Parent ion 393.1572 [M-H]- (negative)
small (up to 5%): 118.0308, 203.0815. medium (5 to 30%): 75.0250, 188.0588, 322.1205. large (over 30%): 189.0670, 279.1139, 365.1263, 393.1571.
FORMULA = C21H22N4O4
GROUPS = amide; benzene ring; pyrimidine
SMILES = c1cc(C(=O)Nc2ccc(C(=O)N(C)C)c(C)c2)cc2[nH]c(=O)n(CC)c(=O)c12
INSTRUMENT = Bruker timsTOF Pro 2
COLLISION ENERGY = 40 eV
CCS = 205.8
